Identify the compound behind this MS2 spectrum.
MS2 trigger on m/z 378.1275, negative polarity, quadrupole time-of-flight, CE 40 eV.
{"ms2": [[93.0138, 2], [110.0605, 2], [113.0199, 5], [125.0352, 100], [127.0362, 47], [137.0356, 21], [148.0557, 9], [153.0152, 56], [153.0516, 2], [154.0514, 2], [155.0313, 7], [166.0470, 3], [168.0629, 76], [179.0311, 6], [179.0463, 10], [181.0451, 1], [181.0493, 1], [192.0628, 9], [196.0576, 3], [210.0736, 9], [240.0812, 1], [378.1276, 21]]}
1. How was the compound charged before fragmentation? [M-H]-
2. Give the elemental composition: C18H19F2N3O4
3. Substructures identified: amide, benzene ring, morpholine, pyrimidine, aryl fluoride
4. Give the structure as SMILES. Cc1[nH]c(=O)[nH]c(=O)c1CCC(=O)N1CCOCC1c1cc(F)cc(F)c1
5. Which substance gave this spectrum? 5-{3-[3-(3,5-difluorophenyl)morpholin-4-yl]-3-oxopropyl}-6-methyl-1,2,3,4-tetrahydropyrimidine-2,4-dione
